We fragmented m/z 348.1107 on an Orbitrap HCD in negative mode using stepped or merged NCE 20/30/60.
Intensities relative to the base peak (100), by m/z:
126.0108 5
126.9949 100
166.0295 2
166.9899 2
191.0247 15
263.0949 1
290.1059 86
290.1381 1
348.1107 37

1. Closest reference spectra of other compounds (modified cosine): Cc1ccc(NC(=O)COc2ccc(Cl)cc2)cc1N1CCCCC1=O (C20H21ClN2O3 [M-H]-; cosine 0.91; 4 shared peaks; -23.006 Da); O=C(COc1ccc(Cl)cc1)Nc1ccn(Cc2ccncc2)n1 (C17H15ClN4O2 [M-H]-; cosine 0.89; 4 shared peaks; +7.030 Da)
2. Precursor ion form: [M-H]-
3. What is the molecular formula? C17H20ClN3O3
4. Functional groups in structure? amide; benzene ring; pyrazole; aryl chloride
5. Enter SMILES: O=C(COc1ccc(Cl)cc1)Nc1cnn(CC2CCOCC2)c1
